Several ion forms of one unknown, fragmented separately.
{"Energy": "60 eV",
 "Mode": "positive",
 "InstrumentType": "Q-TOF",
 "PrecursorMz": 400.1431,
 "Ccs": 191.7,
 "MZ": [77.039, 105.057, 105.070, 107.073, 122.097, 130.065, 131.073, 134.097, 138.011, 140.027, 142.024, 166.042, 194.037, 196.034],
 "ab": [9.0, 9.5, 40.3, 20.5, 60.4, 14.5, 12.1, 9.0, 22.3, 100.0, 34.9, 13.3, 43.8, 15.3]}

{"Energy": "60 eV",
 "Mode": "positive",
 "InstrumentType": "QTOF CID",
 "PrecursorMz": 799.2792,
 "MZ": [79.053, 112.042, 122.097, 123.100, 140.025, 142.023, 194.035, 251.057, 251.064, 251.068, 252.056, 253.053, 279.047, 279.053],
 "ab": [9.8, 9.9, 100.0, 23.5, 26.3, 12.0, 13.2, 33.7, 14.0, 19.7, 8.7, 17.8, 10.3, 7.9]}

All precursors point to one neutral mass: 399.1358 from 400.1431 as [M+H]+; 399.1360 from 799.2792 as [2M+H]+.
1. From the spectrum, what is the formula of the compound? C21H22ClN3O3
2. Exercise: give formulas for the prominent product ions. from the [M+H]+ precursor, 194.037 C10H9ClNO+, 140.027 C7H7ClN+, 138.011 C7H5ClN+, 122.097 C8H12N+, 105.070 C8H9+
3. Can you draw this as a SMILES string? Cc1cccc(C)c1NC(=O)CNC(=O)C1CC(=O)N(c2ccc(Cl)cc2)C1
